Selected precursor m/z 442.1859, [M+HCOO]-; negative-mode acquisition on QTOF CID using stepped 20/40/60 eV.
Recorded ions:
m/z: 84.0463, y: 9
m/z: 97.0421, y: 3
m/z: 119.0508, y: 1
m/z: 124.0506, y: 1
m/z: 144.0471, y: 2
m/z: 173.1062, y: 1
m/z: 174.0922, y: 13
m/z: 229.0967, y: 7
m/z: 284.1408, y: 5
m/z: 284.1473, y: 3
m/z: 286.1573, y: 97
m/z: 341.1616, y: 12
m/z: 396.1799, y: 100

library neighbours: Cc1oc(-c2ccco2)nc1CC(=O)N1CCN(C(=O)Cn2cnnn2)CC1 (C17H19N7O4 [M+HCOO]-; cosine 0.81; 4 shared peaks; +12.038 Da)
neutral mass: 397.1862
formula: C19H23N7O3
fragments: 396.1799 C19H22N7O3-; 286.1573 C16H20N3O2-; 284.1408 C16H18N3O2-; 229.0967 C13H13N2O2-; 174.0922 C11H12NO-; 84.0463 C4H6NO-
neutral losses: CH2O2 (formic acid from the adduct) to 396.1799
smiles: O=C(Cn1cnnn1)N1CCN(C(=O)c2ccc(CN3CCCC3=O)cc2)CC1
name: 1-[(4-{4-[2-(1H-1,2,3,4-tetrazol-1-yl)acetyl]piperazine-1-carbonyl}phenyl)methyl]pyrrolidin-2-one
